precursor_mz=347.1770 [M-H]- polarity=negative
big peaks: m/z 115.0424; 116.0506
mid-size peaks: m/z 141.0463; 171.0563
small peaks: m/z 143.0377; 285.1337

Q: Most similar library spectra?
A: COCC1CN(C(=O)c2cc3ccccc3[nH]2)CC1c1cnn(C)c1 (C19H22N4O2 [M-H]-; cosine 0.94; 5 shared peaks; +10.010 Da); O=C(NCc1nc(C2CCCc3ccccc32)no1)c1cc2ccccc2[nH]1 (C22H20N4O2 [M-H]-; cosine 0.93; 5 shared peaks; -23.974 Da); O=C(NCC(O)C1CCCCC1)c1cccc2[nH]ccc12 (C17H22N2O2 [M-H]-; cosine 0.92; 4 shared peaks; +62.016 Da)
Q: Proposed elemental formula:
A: C22H24N2O2
Q: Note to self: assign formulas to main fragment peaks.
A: 171.0563 C10H7N2O-, 116.0506 C8H6N-, 115.0424 C8H5N-
Q: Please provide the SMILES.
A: Cc1ccc(C2OCCCC2CNC(=O)c2ccc(CC#N)cc2)cc1
Q: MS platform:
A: Bruker timsTOF Pro 2
Q: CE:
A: 60 eV
Q: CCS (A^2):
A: 190.3
